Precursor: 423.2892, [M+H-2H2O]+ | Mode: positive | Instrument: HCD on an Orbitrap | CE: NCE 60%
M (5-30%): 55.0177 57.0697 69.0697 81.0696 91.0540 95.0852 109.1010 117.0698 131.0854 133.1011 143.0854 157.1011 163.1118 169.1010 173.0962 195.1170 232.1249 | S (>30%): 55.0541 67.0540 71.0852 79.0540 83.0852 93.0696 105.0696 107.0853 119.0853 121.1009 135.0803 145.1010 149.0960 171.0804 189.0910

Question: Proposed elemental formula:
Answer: C28H42O5
Question: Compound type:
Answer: Oxosteroids
Question: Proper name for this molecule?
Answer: 3,5,9,23-Tetrahydroxy-18,22-cycloergosta-6,8(14)-dien-11-one
Question: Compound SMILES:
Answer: CC(C)C(C)C(O)C1CC23CC(=O)C4(O)C(=C2CCC3C1C)C=CC1(O)CC(O)CCC14C
